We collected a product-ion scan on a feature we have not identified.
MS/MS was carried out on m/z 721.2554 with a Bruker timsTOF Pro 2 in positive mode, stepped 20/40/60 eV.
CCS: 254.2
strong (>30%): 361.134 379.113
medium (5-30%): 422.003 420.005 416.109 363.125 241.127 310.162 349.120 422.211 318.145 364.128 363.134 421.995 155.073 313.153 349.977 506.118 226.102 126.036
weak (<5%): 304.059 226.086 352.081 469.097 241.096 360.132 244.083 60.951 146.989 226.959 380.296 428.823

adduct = [2M+H]+
neutral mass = 360.1241
precursor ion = C38H43Cl2N4O6+
fragments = 226.086 C14H12NO2+
formula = C19H21ClN2O3
rdbe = 10
groups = amide, methoxy, benzene ring, aryl chloride
smiles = COc1cc(C(=O)Nc2cc(C(=O)NC(C)C)ccc2Cl)ccc1C
